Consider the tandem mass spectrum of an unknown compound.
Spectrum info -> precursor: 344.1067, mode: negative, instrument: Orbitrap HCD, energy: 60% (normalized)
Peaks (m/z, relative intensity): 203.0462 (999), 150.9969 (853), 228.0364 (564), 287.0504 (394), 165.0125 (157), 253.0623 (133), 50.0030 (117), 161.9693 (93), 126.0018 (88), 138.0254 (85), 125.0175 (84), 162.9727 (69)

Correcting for [M-H]-, the parent compound comes out at 344.1067 + 1.0073 = 345.1140 Da.
Only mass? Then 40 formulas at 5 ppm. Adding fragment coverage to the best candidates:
C11H22Cl2FN5O2 +1.5 ppm, 81%
C17H19N3O3S -2.1 ppm, 97%
C10H16FN9O2S +2.3 ppm, 87%
C9H18ClF2N7O3 +3.5 ppm, 87%
For C17H19N3O3S, m/z 287.0504 corresponds to C14H11N2O3S-; C10H16FN9O2S offers no such fragment.
Most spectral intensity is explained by C17H19N3O3S; it sits at -2.1 ppm with RDBE 10.
Assigned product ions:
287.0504 C14H11N2O3S-, loss of C3H7N
228.0364 C12H8N2OS-, loss of C5H10NO2
165.0125 C7H5N2OS-, loss of C10H13NO2
150.9969 C6H3N2OS-, loss of C11H15NO2
138.0254 C6H6N2S-, loss of C11H12NO3
Hit: METHYL 4-({5-ETHYL-4H,5H,6H,7H-[1,3]THIAZOLO[5,4-C]PYRIDIN-2-YL}CARBAMOYL)BENZOATE, C17H19N3O3S, CCN1CCc2nc(NC(=O)c3ccc(C(=O)OC)cc3)sc2C1
